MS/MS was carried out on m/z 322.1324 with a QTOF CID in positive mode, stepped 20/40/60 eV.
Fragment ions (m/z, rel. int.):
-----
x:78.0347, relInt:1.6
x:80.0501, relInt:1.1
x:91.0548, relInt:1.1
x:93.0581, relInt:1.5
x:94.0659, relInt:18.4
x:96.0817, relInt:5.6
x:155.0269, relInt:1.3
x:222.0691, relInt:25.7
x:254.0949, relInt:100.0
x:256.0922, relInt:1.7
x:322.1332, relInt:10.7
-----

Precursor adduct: [M+H]+. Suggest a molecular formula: C16H20ClN3O2. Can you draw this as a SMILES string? COC1CC(c2ncc[nH]2)N(CCOc2ccccc2Cl)C1.
